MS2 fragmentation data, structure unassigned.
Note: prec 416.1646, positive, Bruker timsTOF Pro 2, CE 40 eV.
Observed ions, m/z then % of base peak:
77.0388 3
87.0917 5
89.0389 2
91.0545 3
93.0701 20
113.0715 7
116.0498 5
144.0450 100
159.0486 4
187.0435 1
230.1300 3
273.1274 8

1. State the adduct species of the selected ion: [M+H]+
2. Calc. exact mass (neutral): 415.1566
3. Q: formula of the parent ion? C21H26N3O4S+
4. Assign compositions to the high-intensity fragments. 230.1300 C13H16N3O+, 159.0486 C7H11O2S+, 144.0450 C9H6NO+, 116.0498 C8H6N+, 113.0715 C5H9N2O+, 93.0701 C7H9+, 91.0545 C7H7+, 87.0917 C4H11N2+
5. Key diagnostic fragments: 77.0388 = phenyl
6. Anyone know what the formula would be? C21H25N3O4S
7. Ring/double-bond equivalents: 11
8. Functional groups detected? amide, benzene ring, indole, piperazine
9. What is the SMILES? O=C(c1cc2ccccc2[nH]1)N1CCN(C(=O)C2CC23CCS(=O)(=O)CC3)CC1
10. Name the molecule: 1-[4-(1H-indole-2-carbonyl)piperazine-1-carbonyl]-6lambda6-thiaspiro[2.5]octane-6,6-dione
